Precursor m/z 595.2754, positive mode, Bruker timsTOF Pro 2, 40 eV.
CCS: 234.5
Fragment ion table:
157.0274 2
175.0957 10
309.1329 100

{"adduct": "[2M+Na]+", "formula": "C15H18N4O2", "fragments": "309.1329 C15H18N4NaO2+; 175.0957 C7H12N4Na+", "smiles": "Cc1nc(C)n(C2CN(C(=O)Cc3ccccc3O)C2)n1"}
